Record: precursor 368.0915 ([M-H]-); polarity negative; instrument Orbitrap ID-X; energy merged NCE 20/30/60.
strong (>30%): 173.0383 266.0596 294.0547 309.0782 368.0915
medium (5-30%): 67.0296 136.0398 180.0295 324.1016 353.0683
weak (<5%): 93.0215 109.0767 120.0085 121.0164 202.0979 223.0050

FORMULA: C15H19N3O6S
SMILES: COc1cc(C(=O)O)cc(NS(=O)(=O)c2cnn(C(C)C)c2)c1OC
